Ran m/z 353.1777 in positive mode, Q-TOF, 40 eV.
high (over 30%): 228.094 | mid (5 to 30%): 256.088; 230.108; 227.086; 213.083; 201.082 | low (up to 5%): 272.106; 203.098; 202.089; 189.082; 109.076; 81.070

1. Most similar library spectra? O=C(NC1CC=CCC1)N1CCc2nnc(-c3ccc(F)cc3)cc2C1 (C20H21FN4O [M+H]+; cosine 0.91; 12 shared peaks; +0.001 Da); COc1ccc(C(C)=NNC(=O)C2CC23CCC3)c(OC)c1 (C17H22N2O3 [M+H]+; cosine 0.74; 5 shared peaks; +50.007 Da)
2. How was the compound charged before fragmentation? [M+H]+
3. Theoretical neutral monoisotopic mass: 352.1699
4. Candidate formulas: C14H26ClF5N2 (-0.1 ppm), C20H21FN4O (+1.4 ppm), C18H26FN2O2P (-3.3 ppm), C16H29FO5S (-4.4 ppm), C19H25FO5 (+5.2 ppm); 52 CHNOPSFCl formulas within 10 ppm
5. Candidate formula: C20H21FN4O
6. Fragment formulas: 256.088 C14H11FN3O+, 230.108 C13H13FN3+, 228.094 C13H11FN3+, 213.083 C13H10FN2+, 201.082 C12H10FN2+
7. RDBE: 12
8. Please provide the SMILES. c1ccc(-c2cc3c(nn2)CCN(C(=O)NC2CC=CCC2)C3)cc1F
